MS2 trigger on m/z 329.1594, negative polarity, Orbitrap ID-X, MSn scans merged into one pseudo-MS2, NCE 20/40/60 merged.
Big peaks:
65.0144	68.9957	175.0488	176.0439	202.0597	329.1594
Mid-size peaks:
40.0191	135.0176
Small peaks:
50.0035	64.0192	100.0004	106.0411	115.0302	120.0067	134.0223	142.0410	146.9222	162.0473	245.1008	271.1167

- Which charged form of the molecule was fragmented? [M-H]-
- What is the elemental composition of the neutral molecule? C15H21F3N4O
- Identify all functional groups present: tertiary amine; pyrrolidine; pyrimidine; trifluoromethyl
- Top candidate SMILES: Cc1nc(NC2CCN(C3CCOCC3)C2)cc(C(F)(F)F)n1
